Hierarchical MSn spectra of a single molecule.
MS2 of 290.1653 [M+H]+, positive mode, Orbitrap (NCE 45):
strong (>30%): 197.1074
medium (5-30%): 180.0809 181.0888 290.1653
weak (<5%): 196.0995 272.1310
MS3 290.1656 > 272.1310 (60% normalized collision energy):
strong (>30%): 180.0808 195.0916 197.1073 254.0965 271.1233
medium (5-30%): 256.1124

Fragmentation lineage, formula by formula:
C19H20N3+ -(H4N)-> C19H16N2+
formula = C19H19N3
smiles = Nc1ccc(C(c2ccc(N)cc2)c2ccc(N)cc2)cc1
